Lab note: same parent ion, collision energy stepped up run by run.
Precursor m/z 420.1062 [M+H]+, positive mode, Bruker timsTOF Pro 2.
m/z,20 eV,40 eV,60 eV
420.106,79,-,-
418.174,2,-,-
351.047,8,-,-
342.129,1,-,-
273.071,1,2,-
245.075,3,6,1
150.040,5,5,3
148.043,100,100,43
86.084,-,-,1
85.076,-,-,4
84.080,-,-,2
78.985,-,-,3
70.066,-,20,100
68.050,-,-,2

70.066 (C4H8N+) becomes the base peak at high energy, while 148.043 (C5H10NO2S+) holds that role at low energy.
Fragments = 148.043 C5H10NO2S+, 70.066 C4H8N+
Formula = C16H22FN3O5S2
Smiles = CS(=O)(=O)N1CCCC1C(=O)N1CCN(S(=O)(=O)c2ccccc2F)CC1
